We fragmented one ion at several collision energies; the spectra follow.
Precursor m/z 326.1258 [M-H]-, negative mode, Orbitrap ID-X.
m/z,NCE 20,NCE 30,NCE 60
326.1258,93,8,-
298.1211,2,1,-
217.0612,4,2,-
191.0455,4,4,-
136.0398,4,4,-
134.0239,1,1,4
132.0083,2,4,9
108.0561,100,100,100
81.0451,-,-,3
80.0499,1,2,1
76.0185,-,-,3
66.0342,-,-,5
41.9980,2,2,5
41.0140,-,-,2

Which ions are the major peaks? 108.0561 C5H6N3-
Formula: C16H17N5O3
2D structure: O=C(Nc1ccc2c(c1)OCO2)N1CC(n2cc(C3CC3)nn2)C1
